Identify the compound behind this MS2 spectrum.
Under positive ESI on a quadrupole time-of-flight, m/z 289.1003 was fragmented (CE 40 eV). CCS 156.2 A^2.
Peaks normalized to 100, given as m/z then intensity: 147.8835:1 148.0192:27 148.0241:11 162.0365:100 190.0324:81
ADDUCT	[M+H]+
FORMULA	C15H16N2O2S
SMILES	CN(C(=O)C12CCC(=O)N1c1ccccc1S2)C1CC1
